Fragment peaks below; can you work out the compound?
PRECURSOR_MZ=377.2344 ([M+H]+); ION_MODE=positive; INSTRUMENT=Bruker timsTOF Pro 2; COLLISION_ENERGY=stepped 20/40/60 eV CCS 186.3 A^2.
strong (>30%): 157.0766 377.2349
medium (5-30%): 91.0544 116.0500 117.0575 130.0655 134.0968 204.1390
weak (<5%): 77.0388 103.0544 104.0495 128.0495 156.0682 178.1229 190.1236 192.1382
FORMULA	C23H28N4O
SMILES	c1ccc(CN2CCCOC(CNCc3ccn(-c4ccccc4)n3)C2)cc1
